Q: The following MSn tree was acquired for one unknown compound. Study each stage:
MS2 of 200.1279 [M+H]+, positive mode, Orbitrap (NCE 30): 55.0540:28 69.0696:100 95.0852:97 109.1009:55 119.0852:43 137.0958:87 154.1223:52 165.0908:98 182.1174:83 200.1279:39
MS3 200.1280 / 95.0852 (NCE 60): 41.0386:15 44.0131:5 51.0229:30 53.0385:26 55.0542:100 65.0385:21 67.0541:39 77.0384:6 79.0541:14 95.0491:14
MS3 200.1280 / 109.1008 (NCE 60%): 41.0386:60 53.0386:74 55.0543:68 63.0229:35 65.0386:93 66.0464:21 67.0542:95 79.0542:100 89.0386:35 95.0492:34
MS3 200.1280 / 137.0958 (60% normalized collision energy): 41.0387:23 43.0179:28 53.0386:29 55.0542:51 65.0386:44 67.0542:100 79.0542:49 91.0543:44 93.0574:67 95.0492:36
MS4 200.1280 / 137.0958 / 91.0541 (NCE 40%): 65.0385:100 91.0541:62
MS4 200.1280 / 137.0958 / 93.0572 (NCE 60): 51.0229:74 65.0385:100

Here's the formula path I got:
C10H18NO3+, minus C3H7NO3 gives C7H11+
C10H18NO3+, minus C2H5NO3 gives C8H13+
C10H18NO3+, minus CH5NO2 gives C9H13O+, minus C2H6O gives C7H7+
{"formula": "C10H17NO3", "smiles": "N1C(=O)CC(C(=O)O)CC1CC(C)C", "name": "2-(2-methylpropyl)-6-oxopiperidine-4-carboxylic acid"}
